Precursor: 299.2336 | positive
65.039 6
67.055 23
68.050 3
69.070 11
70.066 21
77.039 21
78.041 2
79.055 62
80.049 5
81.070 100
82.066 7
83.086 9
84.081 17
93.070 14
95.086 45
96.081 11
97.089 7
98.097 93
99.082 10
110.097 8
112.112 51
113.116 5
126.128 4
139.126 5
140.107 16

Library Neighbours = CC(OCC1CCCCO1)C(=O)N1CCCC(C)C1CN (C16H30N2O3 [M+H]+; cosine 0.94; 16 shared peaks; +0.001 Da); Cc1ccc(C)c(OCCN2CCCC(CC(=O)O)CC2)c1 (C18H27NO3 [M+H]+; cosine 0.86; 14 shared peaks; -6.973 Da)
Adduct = [M+H]+
Candidate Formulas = C16H30N2O3 (+2.3 ppm), C14H27FN6 (-6.0 ppm), C16H30F4 (-6.8 ppm), C11H28F2N6O (-9.9 ppm); 5 CHNOPSFCl formulas within 10 ppm
Formula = C16H30N2O3
Precursor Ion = C16H31N2O3+
Diagnostic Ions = 84.081 = tetrahydropyridinium (piperidine type)
Name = N-[(3-methylpiperidin-2-yl)methyl]-2-[(oxan-2-yl)methoxy]propanamide
Smiles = CC(OCC1CCCCO1)C(=O)NCC1NCCCC1C
Instrument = Bruker timsTOF Pro 2
Collision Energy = 60 eV
Ccs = 175.9
